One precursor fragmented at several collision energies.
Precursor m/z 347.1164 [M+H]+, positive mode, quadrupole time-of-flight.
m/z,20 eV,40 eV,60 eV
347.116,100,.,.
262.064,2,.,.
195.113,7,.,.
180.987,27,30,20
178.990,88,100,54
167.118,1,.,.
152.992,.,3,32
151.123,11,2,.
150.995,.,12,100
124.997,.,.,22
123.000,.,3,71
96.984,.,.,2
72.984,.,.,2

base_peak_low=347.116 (C18H20ClN2O3+); base_peak_high=150.995 (C8H4ClO+)
- Identify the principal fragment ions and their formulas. 178.990 C9H4ClO2+; 151.123 C9H15N2+; 150.995 C8H4ClO+; 123.000 C7H4Cl+
- Based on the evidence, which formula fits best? C18H19ClN2O3
- Proposed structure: O=C(c1ccc(Cl)c2occc12)N1CCCC(N2CCCC2=O)C1
